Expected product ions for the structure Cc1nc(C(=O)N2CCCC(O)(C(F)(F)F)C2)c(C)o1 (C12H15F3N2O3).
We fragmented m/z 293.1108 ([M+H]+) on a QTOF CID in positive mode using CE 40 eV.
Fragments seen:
| mz | relative abundance |
| :--- | :--- |
| 82.0295 | 244 |
| 96.0449 | 42 |
| 124.0398 | 999 |
| 152.0689 | 24 |
CCS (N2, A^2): 156.2
